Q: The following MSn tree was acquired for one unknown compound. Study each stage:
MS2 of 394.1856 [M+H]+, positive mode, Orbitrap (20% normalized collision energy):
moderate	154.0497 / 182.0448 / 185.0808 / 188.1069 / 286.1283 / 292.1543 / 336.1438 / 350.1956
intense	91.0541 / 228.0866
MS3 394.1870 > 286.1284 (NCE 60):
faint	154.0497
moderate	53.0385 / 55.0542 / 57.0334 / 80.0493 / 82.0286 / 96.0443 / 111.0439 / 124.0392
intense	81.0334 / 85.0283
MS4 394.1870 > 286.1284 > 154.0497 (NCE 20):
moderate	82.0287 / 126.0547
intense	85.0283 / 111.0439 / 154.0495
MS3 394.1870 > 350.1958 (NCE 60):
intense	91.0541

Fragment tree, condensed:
C20H28NO7+ -(C7H8O)-> C13H20NO6+ -(C6H12O3)-> C7H8NO3+
C20H28NO7+ -(CO2)-> C19H28NO5+
Assigned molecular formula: C20H27NO7
Give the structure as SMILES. CCOC(=O)COC1CC(NC(=O)OCc2ccccc2)C2OC(C)(C)OC12
